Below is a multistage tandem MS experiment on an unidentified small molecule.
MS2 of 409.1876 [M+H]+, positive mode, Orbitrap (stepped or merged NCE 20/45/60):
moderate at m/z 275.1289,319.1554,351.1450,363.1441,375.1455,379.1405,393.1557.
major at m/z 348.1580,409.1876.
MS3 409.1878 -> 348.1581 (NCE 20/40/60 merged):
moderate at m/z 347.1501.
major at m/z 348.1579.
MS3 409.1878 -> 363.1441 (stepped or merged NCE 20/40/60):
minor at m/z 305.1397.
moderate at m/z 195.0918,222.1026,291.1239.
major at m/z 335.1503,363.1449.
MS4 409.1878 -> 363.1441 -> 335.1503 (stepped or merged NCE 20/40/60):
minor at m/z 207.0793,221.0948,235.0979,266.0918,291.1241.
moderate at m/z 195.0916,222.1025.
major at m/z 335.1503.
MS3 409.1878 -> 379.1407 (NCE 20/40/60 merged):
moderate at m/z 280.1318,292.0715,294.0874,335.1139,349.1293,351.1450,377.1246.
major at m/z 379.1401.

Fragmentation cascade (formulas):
C22H25N4O4+ -(C2H6O)-> C20H19N4O3+ -(CO)-> C19H19N4O2+
C22H25N4O4+ -(C2H6)-> C20H19N4O4+
1. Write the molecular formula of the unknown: C22H24N4O4
2. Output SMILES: COc1cc(-c2cc(-c3ccncc3)nc(N3CCOCC3)n2)cc(OC)c1OC
